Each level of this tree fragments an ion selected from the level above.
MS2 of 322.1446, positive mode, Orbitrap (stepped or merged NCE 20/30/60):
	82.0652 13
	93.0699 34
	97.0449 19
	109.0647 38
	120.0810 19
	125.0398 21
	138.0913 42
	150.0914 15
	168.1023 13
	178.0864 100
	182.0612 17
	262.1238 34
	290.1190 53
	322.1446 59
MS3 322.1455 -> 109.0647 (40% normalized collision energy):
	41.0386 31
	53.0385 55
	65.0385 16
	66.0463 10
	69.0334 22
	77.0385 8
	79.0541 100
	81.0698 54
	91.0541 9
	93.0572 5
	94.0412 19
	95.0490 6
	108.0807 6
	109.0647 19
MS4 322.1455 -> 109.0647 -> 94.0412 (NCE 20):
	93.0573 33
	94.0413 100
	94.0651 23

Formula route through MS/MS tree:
C17H21FNO4+ -(C10H12FNO3)-> C7H9O+ -(CH3)-> C6H6O+
Q: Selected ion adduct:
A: [M+H]+
Q: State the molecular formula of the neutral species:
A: C17H20FNO4
Q: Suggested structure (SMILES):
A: COC(=O)C1CC12CCN(C(=O)COc1ccc(F)cc1)CC2
